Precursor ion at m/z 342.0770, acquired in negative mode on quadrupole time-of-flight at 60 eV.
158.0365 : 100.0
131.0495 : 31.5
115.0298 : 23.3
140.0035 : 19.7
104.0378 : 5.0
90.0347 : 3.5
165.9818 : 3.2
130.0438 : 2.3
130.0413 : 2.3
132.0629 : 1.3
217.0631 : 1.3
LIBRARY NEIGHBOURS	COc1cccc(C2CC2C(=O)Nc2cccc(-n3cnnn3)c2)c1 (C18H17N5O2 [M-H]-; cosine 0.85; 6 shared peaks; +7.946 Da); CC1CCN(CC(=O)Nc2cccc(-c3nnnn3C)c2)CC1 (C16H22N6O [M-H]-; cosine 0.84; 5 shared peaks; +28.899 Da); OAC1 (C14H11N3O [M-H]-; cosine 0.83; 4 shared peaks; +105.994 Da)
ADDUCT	[M-H]-
NEUTRAL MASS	343.0836
FORMULA	C16H14ClN5O2
FRAGMENTS	131.0495 C9H7O-; 90.0347 C6H4N-
RDBE	12
NAME	2-(5-chloro-2-methoxyphenyl)-N-[3-(1H-1,2,3,4-tetrazol-1-yl)phenyl]acetamide
SMILES	COc1ccc(Cl)cc1CC(=O)Nc1cccc(-n2cnnn2)c1
